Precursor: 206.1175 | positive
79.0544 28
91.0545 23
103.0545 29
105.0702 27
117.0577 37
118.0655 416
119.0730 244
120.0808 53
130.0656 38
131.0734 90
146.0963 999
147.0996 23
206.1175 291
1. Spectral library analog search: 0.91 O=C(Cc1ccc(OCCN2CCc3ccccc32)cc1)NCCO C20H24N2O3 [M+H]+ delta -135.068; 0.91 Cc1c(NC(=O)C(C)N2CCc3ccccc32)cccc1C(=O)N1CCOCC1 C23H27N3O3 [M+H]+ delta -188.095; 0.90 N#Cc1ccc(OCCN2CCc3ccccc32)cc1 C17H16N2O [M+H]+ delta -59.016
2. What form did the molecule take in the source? [M+H]+
3. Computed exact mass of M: 205.1103
4. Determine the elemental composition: C12H15NO2
5. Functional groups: carboxylic acid; aniline nitrogen; benzene ring
6. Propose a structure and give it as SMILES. CC(CC(=O)O)N1CCc2ccccc21
7. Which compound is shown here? 3-(2,3-dihydro-1H-indol-1-yl)butanoic acid
8. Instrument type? Orbitrap ID-X
9. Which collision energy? stepped or merged NCE 20/30/60
